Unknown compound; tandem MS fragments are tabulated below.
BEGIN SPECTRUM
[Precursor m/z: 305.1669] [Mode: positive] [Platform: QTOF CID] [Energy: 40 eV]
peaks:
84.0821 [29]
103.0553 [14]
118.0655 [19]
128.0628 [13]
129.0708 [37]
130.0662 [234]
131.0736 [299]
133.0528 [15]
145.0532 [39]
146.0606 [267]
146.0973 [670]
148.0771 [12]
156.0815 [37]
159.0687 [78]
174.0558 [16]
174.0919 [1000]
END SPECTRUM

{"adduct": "[M+H]+", "formula": "C17H21FN2O2", "smiles": "CCOc1cccc2[nH]cc(CC(=O)NCC3(CF)CC3)c12"}
